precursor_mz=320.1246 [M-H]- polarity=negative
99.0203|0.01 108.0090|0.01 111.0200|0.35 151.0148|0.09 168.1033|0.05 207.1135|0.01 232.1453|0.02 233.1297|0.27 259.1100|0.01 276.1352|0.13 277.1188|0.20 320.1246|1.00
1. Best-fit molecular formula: C15H19N3O5
2. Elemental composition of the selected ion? C15H18N3O5-
3. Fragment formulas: 276.1352 C14H18N3O3-, 168.1033 C9H14NO2-, 151.0148 C6H3N2O3-, 111.0200 C4H3N2O2-
4. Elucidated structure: O=C(O)C1CC2CCCCC2N1C(=O)Cn1ccc(=O)[nH]c1=O
5. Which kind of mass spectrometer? Bruker timsTOF Pro 2
6. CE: 20 eV
7. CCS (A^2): 175.8
